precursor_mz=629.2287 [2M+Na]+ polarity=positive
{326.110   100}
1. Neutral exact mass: 303.1195
2. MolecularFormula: C13H16F3N3O2
3. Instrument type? Bruker timsTOF Pro 2
4. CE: 20 eV
5. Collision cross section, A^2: 244.9
